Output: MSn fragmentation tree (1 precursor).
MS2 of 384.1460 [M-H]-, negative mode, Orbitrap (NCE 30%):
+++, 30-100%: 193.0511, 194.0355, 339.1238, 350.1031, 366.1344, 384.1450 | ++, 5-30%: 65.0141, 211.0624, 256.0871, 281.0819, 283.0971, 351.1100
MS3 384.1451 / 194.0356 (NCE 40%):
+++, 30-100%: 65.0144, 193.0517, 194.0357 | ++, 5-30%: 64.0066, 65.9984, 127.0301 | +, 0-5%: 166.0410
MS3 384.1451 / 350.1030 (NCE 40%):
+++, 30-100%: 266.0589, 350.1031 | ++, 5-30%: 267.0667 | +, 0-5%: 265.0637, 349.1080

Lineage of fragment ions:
C22H18N5O2-, minus C11H14N2O gives C11H4N3O-
C22H18N5O2-, minus CH6O gives C21H12N5O-
{"formula": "C22H19N5O2", "smiles": "Cc1ccc(C(=O)NC2CC2)cc1-n1ncc(C(=O)c2cccc(C#N)c2)c1N", "name": "Acumapimod"}
